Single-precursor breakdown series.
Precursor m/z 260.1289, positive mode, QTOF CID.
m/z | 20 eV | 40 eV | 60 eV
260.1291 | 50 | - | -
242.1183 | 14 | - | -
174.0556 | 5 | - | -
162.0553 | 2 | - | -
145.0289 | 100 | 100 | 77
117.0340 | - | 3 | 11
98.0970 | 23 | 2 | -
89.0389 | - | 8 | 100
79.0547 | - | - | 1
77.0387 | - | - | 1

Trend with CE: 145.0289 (C9H5O2+) dominant early, 89.0389 (C7H5+) dominant late.
Adduct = [M+H]+
Fragments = 242.1183 C15H16NO2+, 145.0289 C9H5O2+, 117.0340 C8H5O+, 98.0970 C6H12N+, 89.0389 C7H5+
Formula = C15H17NO3
Smiles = CC1(CO)CCCN1C(=O)c1coc2ccccc12
